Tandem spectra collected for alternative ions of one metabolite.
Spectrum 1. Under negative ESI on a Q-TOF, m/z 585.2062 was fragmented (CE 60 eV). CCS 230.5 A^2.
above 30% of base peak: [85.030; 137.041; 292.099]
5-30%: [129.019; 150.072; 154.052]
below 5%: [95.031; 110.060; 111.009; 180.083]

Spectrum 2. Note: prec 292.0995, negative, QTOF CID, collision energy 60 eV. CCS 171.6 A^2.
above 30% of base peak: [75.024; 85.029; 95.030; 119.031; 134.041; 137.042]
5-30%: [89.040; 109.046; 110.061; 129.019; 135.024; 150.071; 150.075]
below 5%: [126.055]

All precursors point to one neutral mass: 293.1067 from 585.2062 as [2M-H]-; 293.1068 from 292.0995 as [M-H]-.
Formula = C15H16FNO4
Fragments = from the [2M-H]- precursor, 292.099 C15H15FNO4-; 150.072 C9H9FN-; 137.041 C8H6FO-; 95.031 C6H4F-; 85.030 C4H5O2-
Name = 2-[2-(3-fluorophenyl)morpholine-4-carbonyl]cyclopropane-1-carboxylic acid
Smiles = O=C(O)C1CC1C(=O)N1CCOC(c2cccc(F)c2)C1
